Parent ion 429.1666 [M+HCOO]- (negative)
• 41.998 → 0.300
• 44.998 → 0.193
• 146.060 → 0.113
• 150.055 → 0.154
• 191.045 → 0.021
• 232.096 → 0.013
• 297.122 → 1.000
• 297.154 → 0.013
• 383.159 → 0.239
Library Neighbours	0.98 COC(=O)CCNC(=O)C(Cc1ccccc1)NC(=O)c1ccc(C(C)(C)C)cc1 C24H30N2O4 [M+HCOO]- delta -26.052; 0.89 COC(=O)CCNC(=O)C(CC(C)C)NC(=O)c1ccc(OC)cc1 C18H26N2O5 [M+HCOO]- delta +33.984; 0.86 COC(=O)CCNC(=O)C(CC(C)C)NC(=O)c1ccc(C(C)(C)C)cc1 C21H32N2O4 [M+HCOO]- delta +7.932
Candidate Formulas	C21H24N2O5 (-0.3 ppm), C12H26F2N8S2 (-1.5 ppm), C17H28F3O4P (+1.7 ppm), C16H27F3N2O3S (-2.7 ppm), C15H30Cl2N4O3 (-2.9 ppm); 44 CHNOPSFCl formulas within 5 ppm
Formula	C21H24N2O5
Precursor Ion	C22H25N2O7-
Rdbe	11
Smiles	COC(=O)CCNC(=O)C(Cc1ccccc1)NC(=O)c1ccc(OC)cc1
Instrument	Orbitrap ID-X
Collision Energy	merged NCE 15/20/60
